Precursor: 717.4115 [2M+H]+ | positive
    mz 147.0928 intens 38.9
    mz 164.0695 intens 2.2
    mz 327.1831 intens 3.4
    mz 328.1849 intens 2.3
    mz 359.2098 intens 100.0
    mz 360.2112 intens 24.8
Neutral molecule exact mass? 358.2005
Formula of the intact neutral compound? C19H26N4O3
Annotate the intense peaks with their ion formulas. 327.1831 C18H23N4O2+, 147.0928 C9H11N2+
What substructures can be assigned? amide, methoxy, pyridine, pyrrolidine, imidazole
Structural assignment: COC1CC(c2nc(C)c(C)[nH]2)N(C(=O)c2cc(O)nc(C(C)C)c2)C1
Give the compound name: 4-[(2S,4R)-2-(4,5-dimethyl-1H-imidazol-2-yl)-4-methoxypyrrolidine-1-carbonyl]-6-(propan-2-yl)pyridin-2-ol
MS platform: Bruker timsTOF Pro 2
Energy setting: 20/40/60 eV combined
Collision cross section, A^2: 265.8
